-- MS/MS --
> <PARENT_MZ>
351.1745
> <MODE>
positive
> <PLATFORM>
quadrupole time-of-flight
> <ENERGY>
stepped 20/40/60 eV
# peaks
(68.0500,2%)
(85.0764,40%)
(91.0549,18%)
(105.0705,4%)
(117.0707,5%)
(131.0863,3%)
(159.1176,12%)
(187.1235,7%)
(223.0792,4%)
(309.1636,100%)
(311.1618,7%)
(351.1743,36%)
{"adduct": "[M+H]+", "formula": "C18H26N2O3S", "fragments": "309.1636 C16H25N2O2S+, 91.0549 C7H7+, 85.0764 C4H9N2+", "diagnostic_ions": "91.0549 = benzyl/tropylium", "smiles": "CC(=O)N1CCN(S(=O)(=O)c2ccc(C3CCCCC3)cc2)CC1", "name": "1-[4-(4-cyclohexylbenzenesulfonyl)piperazin-1-yl]ethan-1-one"}
